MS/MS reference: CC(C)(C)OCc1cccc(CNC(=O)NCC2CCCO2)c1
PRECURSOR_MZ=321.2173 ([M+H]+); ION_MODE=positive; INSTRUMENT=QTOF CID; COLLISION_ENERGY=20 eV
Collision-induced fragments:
82.065 2 C5H8N+
85.065 8 C5H9O+
100.076 11 C5H10NO+
102.092 100 C5H12NO+
105.070 3 C8H9+
138.092 3 C8H12NO+
247.145 58 C14H19N2O2+
265.155 40 C14H21N2O3+
CCS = 179.2
